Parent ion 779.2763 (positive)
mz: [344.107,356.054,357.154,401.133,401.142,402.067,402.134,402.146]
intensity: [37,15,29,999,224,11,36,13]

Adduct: [2M+Na]+
Formula: C19H18N6O3
Instrument: Bruker timsTOF Pro 2
Collision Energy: 20/40/60 eV combined
Ccs: 281.9
